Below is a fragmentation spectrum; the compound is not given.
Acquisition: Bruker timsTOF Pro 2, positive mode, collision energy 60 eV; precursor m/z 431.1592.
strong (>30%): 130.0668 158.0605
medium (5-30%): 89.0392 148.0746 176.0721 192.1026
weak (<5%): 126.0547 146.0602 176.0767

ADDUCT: [M+Na]+
NEUTRAL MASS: 408.1685
PRECURSOR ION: C23H24N2NaO5+
FRAGMENTS: 192.1026 C11H14NO2+; 176.0721 C10H10NO2+; 158.0605 C10H8NO+; 146.0602 C9H8NO+; 130.0668 C9H8N+; 89.0392 C7H5+
FORMULA: C23H24N2O5
RDBE: 13
GROUPS: carboxylic acid, amide, methoxy, benzene ring, indole
SMILES: COc1cc2c(cc1OC)C(CC(=O)O)N(C(=O)c1cc3ccccc3n1C)CC2
